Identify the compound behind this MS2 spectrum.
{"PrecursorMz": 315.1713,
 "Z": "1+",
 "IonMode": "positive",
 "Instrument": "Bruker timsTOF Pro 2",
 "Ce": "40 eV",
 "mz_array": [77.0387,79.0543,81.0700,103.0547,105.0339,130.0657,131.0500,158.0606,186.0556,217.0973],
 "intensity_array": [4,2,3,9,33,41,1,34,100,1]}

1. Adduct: [M+H]+
2. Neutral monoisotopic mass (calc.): 314.1630
3. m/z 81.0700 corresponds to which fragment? C6H9+
4. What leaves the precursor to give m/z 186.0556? C7H15NO
5. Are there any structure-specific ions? 77.0387 = phenyl
6. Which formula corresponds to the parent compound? C18H22N2O3
7. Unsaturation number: 9
8. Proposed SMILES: Cc1nc(C(=O)N(C)CC2CCCCO2)c(-c2ccccc2)o1
